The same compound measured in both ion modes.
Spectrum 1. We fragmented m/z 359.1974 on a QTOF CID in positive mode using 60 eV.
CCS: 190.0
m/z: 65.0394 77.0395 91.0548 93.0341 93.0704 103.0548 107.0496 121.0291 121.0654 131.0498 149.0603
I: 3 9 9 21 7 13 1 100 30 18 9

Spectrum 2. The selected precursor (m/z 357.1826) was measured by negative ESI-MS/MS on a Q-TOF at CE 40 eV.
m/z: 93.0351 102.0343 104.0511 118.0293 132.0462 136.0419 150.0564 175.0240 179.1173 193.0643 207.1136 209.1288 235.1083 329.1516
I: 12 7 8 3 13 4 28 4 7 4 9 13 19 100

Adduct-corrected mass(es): 358.1901 from 359.1974 as [M+H]+; 358.1899 from 357.1826 as [M-H]-.
So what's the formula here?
C20H26N2O4
Main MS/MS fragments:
from the [M+H]+ precursor, 131.0498 C9H7O+; 121.0654 C8H9O+; 121.0291 C7H5O2+; 103.0548 C8H7+; 93.0341 C6H5O+
Structural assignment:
CCOc1ccccc1C(=O)NCC(=O)NC1C2CCOC2C12CCC2
